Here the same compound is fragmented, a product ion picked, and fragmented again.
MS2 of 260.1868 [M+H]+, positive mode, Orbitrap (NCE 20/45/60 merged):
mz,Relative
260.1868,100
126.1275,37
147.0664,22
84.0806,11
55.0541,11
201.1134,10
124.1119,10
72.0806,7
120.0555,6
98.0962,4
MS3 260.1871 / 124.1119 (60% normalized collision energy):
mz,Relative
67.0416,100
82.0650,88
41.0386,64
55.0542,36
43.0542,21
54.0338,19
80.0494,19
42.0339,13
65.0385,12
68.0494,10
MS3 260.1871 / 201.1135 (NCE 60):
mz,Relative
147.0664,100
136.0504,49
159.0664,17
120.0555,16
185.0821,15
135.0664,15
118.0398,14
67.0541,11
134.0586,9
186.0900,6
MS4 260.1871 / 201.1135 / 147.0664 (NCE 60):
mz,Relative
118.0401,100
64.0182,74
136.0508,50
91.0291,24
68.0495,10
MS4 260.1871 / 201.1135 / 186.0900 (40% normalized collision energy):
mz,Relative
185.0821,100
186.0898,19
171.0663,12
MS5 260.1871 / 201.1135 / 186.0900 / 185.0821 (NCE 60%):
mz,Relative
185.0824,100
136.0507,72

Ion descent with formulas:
C14H22N5+, minus C6H8N4 gives C8H14N+
C14H22N5+, minus C3H9N gives C11H13N4+, minus C4H6 gives C7H7N4+
C14H22N5+, minus C3H9N gives C11H13N4+, minus CH3 gives C10H10N4+, minus H gives C10H9N4+
FORMULA: C14H21N5
SMILES: CCCN1CCC(CNc2nccc3[nH]cnc23)C1
